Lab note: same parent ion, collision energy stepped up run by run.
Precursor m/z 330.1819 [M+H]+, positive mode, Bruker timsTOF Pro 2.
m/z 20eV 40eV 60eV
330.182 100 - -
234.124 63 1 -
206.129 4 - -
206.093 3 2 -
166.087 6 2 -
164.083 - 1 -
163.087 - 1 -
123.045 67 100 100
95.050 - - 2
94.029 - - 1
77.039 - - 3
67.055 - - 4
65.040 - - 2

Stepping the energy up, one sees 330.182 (C18H24N3O3+) lose its lead to 123.045 (C7H7O2+).
FRAGMENTS	234.124 C12H16N3O2+, 123.045 C7H7O2+
FORMULA	C18H23N3O3
SMILES	CCOc1cccc(N2CCN(C(=O)c3oc(C)cc3C)CC2)n1
NAME	1-(3,5-dimethylfuran-2-carbonyl)-4-(6-ethoxypyridin-2-yl)piperazine
